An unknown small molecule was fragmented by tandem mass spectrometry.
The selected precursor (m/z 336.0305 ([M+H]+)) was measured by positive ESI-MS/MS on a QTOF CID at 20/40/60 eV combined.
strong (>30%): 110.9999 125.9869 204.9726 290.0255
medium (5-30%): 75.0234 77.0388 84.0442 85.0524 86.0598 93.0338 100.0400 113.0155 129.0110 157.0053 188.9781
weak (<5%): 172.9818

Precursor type [M+H]+; M(neutral) = 336.0305 - 1.0073 = 335.0232 Da.
Of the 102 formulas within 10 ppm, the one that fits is C12H14ClNO6S (+0.6 ppm, RDBE 6).
Given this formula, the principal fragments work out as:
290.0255 C11H13ClNO4S+, loss of formic acid (or H2O + CO) (CH2O2)
204.9726 C7H6ClO3S+, loss of C5H9NO3
188.9781 C7H6ClO2S+, loss of C5H9NO4
110.9999 C6H4Cl+, loss of C6H11NO6S
86.0598 C4H8NO+, loss of C8H7ClO5S
85.0524 C4H7NO+, loss of C8H8ClO5S
77.0388 C6H5+, loss of C6H10ClNO6S; phenyl
The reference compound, COc1cc(Cl)ccc1S(=O)(=O)N1CCOCC1C(=O)O, has the formula C12H14ClNO6S.
